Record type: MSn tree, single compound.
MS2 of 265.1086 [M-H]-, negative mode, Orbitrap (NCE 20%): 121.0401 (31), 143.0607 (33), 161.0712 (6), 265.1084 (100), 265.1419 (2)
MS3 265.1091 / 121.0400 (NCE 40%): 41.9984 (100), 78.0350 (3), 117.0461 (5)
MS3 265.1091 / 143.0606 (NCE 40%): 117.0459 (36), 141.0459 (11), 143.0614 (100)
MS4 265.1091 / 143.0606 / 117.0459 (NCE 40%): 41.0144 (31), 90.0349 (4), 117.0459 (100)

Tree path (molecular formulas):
C15H13N4O-, minus C9H8N2 gives C6H5N2O-
C15H13N4O-, minus C6H6N2O gives C9H7N2-, minus C2H2 gives C7H5N2-
1. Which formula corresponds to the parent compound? C15H14N4O
2. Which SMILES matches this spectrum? CC(NC(=O)c1cccnc1)c1nc2ccccc2[nH]1
3. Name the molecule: N-[1-(1H-benzimidazol-2-yl)ethyl]pyridine-3-carboxamide
